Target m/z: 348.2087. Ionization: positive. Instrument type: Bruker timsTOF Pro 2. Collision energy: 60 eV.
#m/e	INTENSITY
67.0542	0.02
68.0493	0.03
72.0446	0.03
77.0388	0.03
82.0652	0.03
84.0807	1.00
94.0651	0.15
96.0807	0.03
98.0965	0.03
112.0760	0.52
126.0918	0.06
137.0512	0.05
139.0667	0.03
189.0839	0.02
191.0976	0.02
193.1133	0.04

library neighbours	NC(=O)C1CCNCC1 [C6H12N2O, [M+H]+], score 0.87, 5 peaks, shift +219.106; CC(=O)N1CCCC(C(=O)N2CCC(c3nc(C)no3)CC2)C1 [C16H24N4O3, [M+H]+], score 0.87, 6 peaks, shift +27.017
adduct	[M+H]+
candidate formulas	C12H26FN9S (-0.5 ppm), C19H26FN3O2 (+1.5 ppm), C16H30ClF4N (+3.3 ppm), C17H31FNO3P (-3.3 ppm); 28 CHNOPSFCl formulas within 10 ppm
formula	C19H26FN3O2
precursor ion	C19H27FN3O2+
diagnostic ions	84.0807 = tetrahydropyridinium (piperidine type), 77.0388 = phenyl
smiles	C1CCCN(c2ccc(F)cc2NC(=O)C2CCN(C(C)=O)CC2)C1
